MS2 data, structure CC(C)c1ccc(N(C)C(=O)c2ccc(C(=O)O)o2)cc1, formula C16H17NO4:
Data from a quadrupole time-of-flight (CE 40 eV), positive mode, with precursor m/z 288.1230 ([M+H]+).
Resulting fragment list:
95.013 11
106.066 19
134.061 14
139.003 100
144.081 8
148.113 7
152.035 16
246.077 7
CCS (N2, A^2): 170.7
